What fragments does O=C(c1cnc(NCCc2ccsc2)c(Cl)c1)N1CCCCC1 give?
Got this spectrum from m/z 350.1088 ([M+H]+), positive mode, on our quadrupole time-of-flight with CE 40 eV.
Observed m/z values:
- Large (30-100%): 111.027 [C6H7S+]; 252.090 [C12H15ClN3O+]
- Medium (5-30%): 77.039; 84.081 [C5H10N+]; 155.001 [C6H4ClN2O+]; 169.017 [C7H6ClN2O+]; 240.090 [C11H15ClN3O+]; 265.020 [C12H10ClN2OS+]
